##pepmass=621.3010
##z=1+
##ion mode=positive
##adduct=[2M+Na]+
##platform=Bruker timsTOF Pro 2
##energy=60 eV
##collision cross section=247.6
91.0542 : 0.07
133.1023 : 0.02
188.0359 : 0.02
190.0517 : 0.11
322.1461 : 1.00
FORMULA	C15H25NO3S
FRAGMENTS	190.0517 C5H13NNaO3S+; 91.0542 C7H7+
DIAGNOSTIC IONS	91.0542 = benzyl/tropylium
RDBE	4
SMILES	COC(C)CS(=O)(=O)N(C)C(c1ccccc1)C(C)C
